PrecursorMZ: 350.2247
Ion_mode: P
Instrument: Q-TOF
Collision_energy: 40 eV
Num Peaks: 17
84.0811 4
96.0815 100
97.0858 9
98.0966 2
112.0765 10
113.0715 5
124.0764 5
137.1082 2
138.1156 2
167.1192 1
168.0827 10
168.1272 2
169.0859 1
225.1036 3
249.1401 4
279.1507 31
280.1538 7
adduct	[M+H]+
formula	C19H28FN3O2
smiles	O=C(CN1CCCC(N2CCCC2)C1)NCCOc1cccc(F)c1
